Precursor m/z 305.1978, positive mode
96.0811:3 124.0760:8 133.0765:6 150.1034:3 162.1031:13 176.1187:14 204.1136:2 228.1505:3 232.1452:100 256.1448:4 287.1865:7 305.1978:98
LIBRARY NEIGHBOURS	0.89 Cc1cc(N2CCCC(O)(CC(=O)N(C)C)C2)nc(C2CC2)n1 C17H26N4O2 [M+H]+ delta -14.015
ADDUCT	[M+H]+
CANDIDATE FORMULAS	C9H24N10S (-0.3 ppm), C16H24N4O2 (+2.0 ppm), C11H22F2N8 (-9.9 ppm); 12 CHNOPSFCl formulas within 10 ppm
FORMULA	C16H24N4O2
FRAGMENTS	232.1452 C13H18N3O+; 176.1187 C10H14N3+; 162.1031 C9H12N3+
GROUPS	amide, alcohol, piperidine, pyrimidine
SMILES	C1(c2nc(C)cc(N3CCCC(O)(CC(=O)NC)C3)n2)CC1
INSTRUMENT	Bruker timsTOF Pro 2
COLLISION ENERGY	stepped 20/40/60 eV
CCS	172.9
